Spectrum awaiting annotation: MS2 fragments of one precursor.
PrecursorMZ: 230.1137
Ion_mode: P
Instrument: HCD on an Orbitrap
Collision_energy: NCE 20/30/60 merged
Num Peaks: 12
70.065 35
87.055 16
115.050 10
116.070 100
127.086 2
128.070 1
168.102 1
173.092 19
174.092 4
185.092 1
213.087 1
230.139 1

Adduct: [M+H]+
Formula: C9H15N3O4
Smiles: NCC(=O)NCC(=O)N1CCCC1C(=O)O
Name: H-Gly-Gly-Pro-OH
